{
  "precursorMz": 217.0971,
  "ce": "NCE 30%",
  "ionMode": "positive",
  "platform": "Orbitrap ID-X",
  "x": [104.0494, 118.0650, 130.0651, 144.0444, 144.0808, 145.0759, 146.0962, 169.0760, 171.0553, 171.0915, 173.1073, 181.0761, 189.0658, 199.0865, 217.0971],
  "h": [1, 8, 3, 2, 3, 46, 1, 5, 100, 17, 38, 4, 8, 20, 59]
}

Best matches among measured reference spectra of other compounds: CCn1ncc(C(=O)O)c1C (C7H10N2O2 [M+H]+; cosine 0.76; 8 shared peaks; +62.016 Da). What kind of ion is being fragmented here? [M+H]+. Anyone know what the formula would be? C12H12N2O2. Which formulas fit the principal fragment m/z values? 173.1073 C11H13N2+, 171.0553 C10H7N2O+, 145.0759 C9H9N2+. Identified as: 1-ethyl-5-phenyl-1H-pyrazole-4-carboxylic acid. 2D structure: CCn1ncc(C(=O)O)c1-c1ccccc1.
